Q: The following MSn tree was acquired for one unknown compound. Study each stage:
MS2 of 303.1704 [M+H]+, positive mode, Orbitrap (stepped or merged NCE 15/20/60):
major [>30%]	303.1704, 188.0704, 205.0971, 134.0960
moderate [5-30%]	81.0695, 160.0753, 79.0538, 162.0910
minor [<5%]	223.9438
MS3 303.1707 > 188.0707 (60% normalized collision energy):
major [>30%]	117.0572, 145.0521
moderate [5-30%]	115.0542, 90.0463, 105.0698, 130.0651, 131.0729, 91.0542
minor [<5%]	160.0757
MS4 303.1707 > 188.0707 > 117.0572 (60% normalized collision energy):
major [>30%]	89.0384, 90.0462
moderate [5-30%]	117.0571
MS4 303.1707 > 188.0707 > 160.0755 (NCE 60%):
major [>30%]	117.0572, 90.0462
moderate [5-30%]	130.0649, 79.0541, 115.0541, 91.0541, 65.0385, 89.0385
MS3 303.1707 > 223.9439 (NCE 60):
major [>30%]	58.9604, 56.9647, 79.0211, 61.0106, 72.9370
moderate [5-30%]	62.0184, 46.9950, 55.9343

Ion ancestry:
C17H23N2O3+ -(C6H13NO)-> C11H10NO2+ -(C3H3O2)-> C8H7N+
C17H23N2O3+ -(C6H13NO)-> C11H10NO2+ -(CO)-> C10H10NO+
Molecular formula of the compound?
C17H22N2O3
Output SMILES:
CC1(C)C(=O)Nc2ccc(C(=O)NC3CCC(O)CC3)cc21
